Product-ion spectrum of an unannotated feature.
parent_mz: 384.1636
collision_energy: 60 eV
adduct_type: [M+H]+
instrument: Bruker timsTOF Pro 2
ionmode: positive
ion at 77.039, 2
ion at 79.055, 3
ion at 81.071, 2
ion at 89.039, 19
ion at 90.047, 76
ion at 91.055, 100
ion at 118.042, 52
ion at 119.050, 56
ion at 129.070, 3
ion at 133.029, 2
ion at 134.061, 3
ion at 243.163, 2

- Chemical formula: C22H25NO3S
- Substructure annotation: amide, benzene ring, pyrrolidine
- What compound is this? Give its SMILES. c1cccc(S(=O)(=O)Cc2cccc(C(=O)N3CCCC3C3CCC3)c2)c1
